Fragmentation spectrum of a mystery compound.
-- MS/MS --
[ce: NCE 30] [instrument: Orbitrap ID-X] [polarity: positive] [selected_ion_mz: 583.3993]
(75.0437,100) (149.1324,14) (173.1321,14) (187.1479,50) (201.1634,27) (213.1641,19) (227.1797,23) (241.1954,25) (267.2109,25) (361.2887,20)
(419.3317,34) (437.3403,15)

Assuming [M+H-2H2O]+, what neutral mass results? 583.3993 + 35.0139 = 618.4132 Da.
Considering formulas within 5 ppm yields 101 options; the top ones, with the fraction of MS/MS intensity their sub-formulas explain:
C36H58O8 0.0 ppm, 100%
C34H60F2O5S +0.3 ppm, 90%
C29H58N6O6S -1.1 ppm, 94%
C27H52F2N10O4 -1.5 ppm, 94%
C30H59N4O7P +1.6 ppm, 85%
Since C36H58O8 explains more fragment intensity than any rival, it was chosen (0.0 ppm, RDBE 8).
Proposed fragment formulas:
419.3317 C30H43O+, loss of C6H12O5
267.2109 C20H27+, loss of C16H28O6
201.1634 C15H21+, loss of C21H34O6
187.1479 C14H19+, loss of C22H36O6
75.0437 C3H7O2+, loss of C33H48O4
Note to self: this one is CC1OC(OC2CCC3(C)C(CCC4(C)C3C=CC35OCC6(CCC(C)(C)CC63)C(O)CC45C)C2(C)CO)C(O)C(O)C1O, C36H58O8.
Which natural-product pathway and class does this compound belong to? Terpenoids / Triterpenoids / Oleanane triterpenoids
